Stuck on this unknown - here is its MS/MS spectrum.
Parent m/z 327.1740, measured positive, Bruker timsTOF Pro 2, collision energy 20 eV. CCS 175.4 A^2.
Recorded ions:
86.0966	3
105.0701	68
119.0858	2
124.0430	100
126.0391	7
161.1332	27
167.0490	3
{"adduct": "[M+H]+", "neutral_mass": "326.1664", "precursor_ion": "C16H27N2O3S+", "fragments": "161.1332 C12H17+, 124.0430 C3H10NO2S+, 105.0701 C8H9+", "formula": "C16H26N2O3S", "rdbe": "5", "groups": "sulfone, urea, benzene ring", "smiles": "Cc1ccccc1C(CC(C)C)NC(=O)NCCS(C)(=O)=O"}
